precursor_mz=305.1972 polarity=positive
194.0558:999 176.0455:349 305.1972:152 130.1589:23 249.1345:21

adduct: [M+H]+
neutral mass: 304.1899
formula: C16H24N4O2
rdbe: 7
smiles: Cc1nn2cc[nH]c(=O)c2c1C(=O)N(CC(C)C)CC(C)C
instrument: Orbitrap ID-X
collision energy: NCE 20
